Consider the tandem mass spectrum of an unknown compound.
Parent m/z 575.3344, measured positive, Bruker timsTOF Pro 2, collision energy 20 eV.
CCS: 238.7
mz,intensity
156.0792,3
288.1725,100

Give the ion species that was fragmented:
[2M+H]+
Formula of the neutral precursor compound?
C16H21N3O2
Candidate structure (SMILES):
Cc1cc(C)cc(C(C)NC(=O)NCc2cc(C)no2)c1
